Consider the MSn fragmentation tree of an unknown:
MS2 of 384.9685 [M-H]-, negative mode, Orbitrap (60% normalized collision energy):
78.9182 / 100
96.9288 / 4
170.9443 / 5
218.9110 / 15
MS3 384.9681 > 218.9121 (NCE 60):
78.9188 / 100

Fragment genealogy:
C14H14BrN2O2S2- -(C8H10N2S)-> C6H4BrO2S-
- Top-ranked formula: C14H15BrN2O2S2
- Structure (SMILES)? CC(C)C(=NNS(=O)(=O)c1ccc(Br)cc1)c1cccs1
- Record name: 4-bromo-N'-[2-methyl-1-(2-thienyl)propylidene]benzenesulfonohydrazide
